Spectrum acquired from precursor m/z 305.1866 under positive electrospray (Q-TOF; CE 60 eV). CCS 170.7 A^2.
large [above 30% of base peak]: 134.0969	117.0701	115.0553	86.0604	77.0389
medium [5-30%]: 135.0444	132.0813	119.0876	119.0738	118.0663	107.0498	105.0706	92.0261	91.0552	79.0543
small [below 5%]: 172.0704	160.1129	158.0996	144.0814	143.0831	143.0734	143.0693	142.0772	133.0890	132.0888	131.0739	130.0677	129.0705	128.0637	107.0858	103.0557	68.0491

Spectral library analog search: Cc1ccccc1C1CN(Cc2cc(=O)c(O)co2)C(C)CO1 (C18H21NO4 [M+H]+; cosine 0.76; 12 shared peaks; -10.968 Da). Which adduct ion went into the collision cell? [M+H]+. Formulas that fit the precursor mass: C10H24N8OS (-0.2 ppm), C14H25FN2O4 (-1.7 ppm), C17H24N2O3 (+2.1 ppm), C15H26F2N2S (+2.8 ppm); 15 CHNOPSFCl formulas within 10 ppm. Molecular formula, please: C17H24N2O3. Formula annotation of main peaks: 135.0444 C8H7O2+, 134.0969 C9H12N+, 119.0738 C8H9N+, 117.0701 C9H9+, 115.0553 C9H7+, 91.0552 C7H7+, 86.0604 C4H8NO+, 77.0389 C6H5+. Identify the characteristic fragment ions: 91.0552 = benzyl/tropylium; 77.0389 = phenyl. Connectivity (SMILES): c1ccc(C)c(C2CN(C(=O)C3CNCCO3)C(C)CO2)c1.
